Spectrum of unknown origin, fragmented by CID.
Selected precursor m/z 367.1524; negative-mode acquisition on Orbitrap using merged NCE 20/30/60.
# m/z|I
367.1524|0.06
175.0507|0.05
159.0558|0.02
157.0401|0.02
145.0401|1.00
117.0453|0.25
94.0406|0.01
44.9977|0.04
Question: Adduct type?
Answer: [M-H]-
Question: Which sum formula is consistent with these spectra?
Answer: C18H20N6O3
Question: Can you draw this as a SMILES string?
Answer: O=C(C(O)C(O)c1nc2ccccc2[nH]1)N1CCN(c2ncccn2)CC1
